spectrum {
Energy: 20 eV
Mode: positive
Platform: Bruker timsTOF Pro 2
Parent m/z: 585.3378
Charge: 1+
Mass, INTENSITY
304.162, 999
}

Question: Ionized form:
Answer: [2M+Na]+
Question: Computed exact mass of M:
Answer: 281.1739
Question: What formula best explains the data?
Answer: C14H23N3O3
Question: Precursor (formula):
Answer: C28H46N6NaO6+
